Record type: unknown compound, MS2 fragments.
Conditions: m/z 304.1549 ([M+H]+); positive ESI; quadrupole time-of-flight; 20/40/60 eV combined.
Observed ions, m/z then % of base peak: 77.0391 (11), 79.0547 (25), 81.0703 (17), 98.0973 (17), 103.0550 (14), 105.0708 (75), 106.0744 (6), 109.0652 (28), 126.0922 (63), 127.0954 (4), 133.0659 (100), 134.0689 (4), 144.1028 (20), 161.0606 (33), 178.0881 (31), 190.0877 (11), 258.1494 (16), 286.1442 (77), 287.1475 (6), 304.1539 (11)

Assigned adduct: [M+H]+. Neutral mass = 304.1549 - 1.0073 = 303.1476 Da.
Exam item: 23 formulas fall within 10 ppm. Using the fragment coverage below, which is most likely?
C10H21N7O2S -0.4 ppm, 92%
C17H21NO4 +1.9 ppm, 96%
C11H22N5O3P +5.3 ppm, 90%
C10H18FN7O3 +7.0 ppm, 92%
On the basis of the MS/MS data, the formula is C17H21NO4 (+1.9 ppm; 8 rings and double bonds).
With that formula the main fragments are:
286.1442 C17H20NO3+, loss of water (H2O)
178.0881 C10H12NO2+, loss of C7H10O2
161.0606 C10H9O2+, loss of C7H13NO2
144.1028 C7H14NO2+, loss of C10H8O2
133.0659 C9H9O+, loss of C8H13NO3
126.0922 C7H12NO+, loss of C10H10O3
109.0652 C7H9O+, loss of C10H13NO3
105.0708 C8H9+, loss of C9H13NO4
79.0547 C6H7+, loss of C11H15NO4
Putative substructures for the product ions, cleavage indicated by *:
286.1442 *C(=O)C(CNC(=O)C1COc2ccccc2C1)CC1CC1
178.0881 *NC(=O)C1COc2ccccc2C1
161.0606 *C(=O)C1COc2ccccc2C1
144.1028 *NCC(CC1CC1)C(=O)O
The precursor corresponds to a C17H21NO4 species with structure c12ccccc1CC(C(=O)NCC(CC1CC1)C(=O)O)CO2.
